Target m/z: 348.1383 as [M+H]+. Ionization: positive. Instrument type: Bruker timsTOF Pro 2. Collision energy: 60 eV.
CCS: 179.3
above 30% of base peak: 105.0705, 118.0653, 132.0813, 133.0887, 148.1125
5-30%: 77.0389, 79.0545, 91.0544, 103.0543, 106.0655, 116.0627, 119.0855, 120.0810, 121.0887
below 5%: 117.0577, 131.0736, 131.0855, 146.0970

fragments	148.1125 C10H14N+; 133.0887 C9H11N+; 132.0813 C9H10N+; 118.0653 C8H8N+; 105.0705 C8H9+
formula	C17H21N3O3S
groups	amide, aniline nitrogen, sulfonamide, benzene ring
smiles	Cc1ccc(C)c(NC(C)C(=O)Nc2cccc(S(N)(=O)=O)c2)c1
